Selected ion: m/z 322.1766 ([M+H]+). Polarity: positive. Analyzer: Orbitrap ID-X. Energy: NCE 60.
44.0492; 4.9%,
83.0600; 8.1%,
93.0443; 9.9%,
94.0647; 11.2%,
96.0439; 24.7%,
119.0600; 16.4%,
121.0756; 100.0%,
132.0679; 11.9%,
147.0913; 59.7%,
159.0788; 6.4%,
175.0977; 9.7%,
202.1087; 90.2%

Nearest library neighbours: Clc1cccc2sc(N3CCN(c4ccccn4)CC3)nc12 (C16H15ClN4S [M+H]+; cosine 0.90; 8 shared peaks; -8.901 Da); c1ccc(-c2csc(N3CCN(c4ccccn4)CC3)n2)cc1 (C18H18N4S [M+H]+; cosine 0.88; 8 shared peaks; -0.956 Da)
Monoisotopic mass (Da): 321.1702
Formulas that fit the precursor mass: C16H29ClFNS (0.0 ppm), C16H23N3O4 (+1.5 ppm), C14H25F2N3OS (+2.1 ppm), C17H19N7 (-2.7 ppm), C14H28NO5P (-3.7 ppm); 13 CHNOPSFCl formulas within 5 ppm
Which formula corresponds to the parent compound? C17H19N7
What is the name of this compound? 4-(4-methyl-1H-pyrazol-1-yl)-6-[4-(pyridin-2-yl)piperazin-1-yl]pyrimidine
SMILES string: Cc1cnn(-c2cc(N3CCN(c4ccccn4)CC3)ncn2)c1
